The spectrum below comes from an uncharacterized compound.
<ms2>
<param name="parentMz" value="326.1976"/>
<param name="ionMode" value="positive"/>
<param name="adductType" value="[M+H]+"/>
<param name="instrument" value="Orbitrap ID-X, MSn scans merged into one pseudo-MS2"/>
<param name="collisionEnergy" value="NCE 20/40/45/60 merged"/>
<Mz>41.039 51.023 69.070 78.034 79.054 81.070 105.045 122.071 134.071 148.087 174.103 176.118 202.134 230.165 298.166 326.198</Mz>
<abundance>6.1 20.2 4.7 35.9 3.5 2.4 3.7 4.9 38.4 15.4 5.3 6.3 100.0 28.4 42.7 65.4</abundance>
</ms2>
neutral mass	325.1903
precursor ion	C18H24N5O+
fragments	298.166 C16H20N5O+; 230.165 C14H20N3+; 202.134 C12H16N3+; 176.118 C10H14N3+; 148.087 C8H10N3+; 134.071 C7H8N3+; 51.023 C4H3+; 41.039 C3H5+
neutral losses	C2H4 (ethylene) to 298.166
formula	C18H23N5O
smiles	c1cnc(OCC2CCN(c3cc(C4CCC4)ncn3)CC2)cn1
